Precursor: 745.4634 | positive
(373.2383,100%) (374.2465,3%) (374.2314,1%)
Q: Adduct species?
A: [2M+H]+
Q: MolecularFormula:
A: C19H28N6O2
Q: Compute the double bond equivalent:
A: 9
Q: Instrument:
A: Bruker timsTOF Pro 2
Q: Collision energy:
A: 20 eV
Q: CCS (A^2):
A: 276.3
